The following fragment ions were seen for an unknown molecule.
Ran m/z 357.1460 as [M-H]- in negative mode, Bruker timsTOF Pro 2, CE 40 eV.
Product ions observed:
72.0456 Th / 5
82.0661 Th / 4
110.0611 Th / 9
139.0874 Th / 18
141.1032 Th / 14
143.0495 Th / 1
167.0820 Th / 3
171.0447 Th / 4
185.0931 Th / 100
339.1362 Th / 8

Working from [M-H]-: M = 357.1460 + 1.0073 = 358.1533 Da.
Accurate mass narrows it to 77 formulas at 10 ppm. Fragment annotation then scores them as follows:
C12H22N8O3S -0.8 ppm, 100%
C10H24FN6O5P +0.8 ppm, 100%
C19H22N2O5 +1.1 ppm, 100%
Result: C19H22N2O5 (+1.1 ppm, RDBE 10). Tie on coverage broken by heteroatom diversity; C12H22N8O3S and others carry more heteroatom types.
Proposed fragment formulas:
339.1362 C19H19N2O4-, loss of water (H2O)
185.0931 C8H13N2O3-, loss of C11H8O2
171.0447 C11H7O2-, loss of C8H14N2O3
141.1032 C7H13N2O-, loss of C12H8O4
139.0874 C7H11N2O-, loss of C12H10O4
110.0611 C6H8NO-, loss of C13H13NO4
82.0661 C5H8N-, loss of C14H13NO5
72.0456 C3H6NO-, loss of C16H15NO4
Fragment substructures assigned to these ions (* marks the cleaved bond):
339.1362 *C(=O)C1CCC(C(=O)NC)CN1C(=O)Cc1coc2cc(C)ccc12
185.0931 *N1CC(C(=O)NC)CCC1C(=O)O
171.0447 *C(=O)Cc1coc2cc(C)ccc12
141.1032 *C1CCC(C(=O)NC)CN1*
Output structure CNC(=O)C1CCC(C(=O)O)N(C(=O)Cc2coc3cc(C)ccc23)C1, formula C19H22N2O5.
Mirror-image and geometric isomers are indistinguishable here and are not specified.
